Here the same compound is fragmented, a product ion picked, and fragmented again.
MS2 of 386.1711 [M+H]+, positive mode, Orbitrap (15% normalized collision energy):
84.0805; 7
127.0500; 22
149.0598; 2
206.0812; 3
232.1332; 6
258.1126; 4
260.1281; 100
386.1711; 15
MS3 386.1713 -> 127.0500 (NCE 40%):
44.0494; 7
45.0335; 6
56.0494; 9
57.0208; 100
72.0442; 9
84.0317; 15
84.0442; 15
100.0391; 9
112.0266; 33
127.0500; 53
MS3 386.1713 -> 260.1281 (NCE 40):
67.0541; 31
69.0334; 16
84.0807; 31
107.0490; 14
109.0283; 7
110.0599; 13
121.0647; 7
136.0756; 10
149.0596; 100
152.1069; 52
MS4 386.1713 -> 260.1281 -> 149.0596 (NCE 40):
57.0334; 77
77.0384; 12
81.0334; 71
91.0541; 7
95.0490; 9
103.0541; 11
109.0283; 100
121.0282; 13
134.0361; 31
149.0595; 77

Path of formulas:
C20H24N3O5+ -(C15H17NO3)-> C5H7N2O2+
C20H24N3O5+ -(C5H6N2O2)-> C15H18NO3+ -(C6H9NO)-> C9H9O2+
Question: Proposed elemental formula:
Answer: C20H23N3O5
Question: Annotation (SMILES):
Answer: COc1cnc(OC2CCN(C(=O)C3Oc4ccccc4OC3C)CC2)nc1
